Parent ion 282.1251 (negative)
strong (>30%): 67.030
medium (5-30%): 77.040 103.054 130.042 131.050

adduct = [M-H]-
neutral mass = 283.1321
formula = C16H17N3O2
smiles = CC(Cn1cccn1)NC(=O)C1=Cc2ccccc2OC1
instrument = Bruker timsTOF Pro 2
collision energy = 60 eV
ccs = 169.2
